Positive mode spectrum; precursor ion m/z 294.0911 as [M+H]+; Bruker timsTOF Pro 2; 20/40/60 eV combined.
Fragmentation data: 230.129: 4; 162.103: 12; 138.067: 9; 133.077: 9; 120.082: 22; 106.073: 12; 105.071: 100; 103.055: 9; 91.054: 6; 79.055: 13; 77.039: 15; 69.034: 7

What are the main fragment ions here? 105.071 C8H9+, 79.055 C6H7+, 77.039 C6H5+. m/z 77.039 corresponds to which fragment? C6H5+. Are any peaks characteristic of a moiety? 91.054 = benzyl/tropylium; 77.039 = phenyl. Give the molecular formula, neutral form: C13H15N3O3S. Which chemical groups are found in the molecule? aniline nitrogen; sulfonamide; benzene ring. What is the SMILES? Cc1cccc(CS(=O)(=O)Nc2noc(C3CC3)n2)c1. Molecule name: N-(5-cyclopropyl-1,2,4-oxadiazol-3-yl)-1-(3-methylphenyl)methanesulfonamide.
